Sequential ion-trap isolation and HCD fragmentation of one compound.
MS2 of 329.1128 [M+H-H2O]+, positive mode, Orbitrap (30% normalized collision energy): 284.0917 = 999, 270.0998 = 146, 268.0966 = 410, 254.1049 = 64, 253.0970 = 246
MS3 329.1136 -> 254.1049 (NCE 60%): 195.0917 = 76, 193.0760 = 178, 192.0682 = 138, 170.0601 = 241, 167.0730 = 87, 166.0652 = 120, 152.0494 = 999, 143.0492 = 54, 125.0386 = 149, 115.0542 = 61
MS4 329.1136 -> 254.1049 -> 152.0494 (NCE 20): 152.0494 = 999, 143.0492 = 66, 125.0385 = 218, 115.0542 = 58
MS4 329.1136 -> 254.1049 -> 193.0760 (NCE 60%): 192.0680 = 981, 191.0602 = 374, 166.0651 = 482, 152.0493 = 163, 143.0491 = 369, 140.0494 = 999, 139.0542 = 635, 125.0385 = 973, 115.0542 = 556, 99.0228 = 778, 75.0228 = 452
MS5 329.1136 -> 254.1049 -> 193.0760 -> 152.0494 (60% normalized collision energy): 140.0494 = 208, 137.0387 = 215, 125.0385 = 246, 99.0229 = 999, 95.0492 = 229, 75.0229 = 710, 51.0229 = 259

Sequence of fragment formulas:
C17H17N2O5+ -(C2H3O3)-> C15H14N2O2+ -(C2H5O2)-> C13H9N2+ -(C2H3N)-> C11H6N+
FORMULA: C17H18N2O6
CLASS: Hydropyridines
NAME: nifedipine
SMILES: COC(=O)C1=C(C)NC(C)=C(C(=O)OC)C1c1ccccc1[N+](=O)[O-]
